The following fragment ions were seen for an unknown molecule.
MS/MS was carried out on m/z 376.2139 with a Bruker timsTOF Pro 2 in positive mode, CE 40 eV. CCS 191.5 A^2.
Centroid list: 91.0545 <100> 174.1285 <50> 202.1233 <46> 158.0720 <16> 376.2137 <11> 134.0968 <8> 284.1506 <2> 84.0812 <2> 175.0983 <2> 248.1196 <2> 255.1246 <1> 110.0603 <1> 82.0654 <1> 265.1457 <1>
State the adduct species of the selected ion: [M+H]+
Based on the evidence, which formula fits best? C22H25N5O
Structural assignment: O=C(NCc1cccc(-n2cncn2)c1)C1CCCN(Cc2ccccc2)C1
Which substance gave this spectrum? 1-benzyl-N-{[3-(1H-1,2,4-triazol-1-yl)phenyl]methyl}piperidine-3-carboxamide
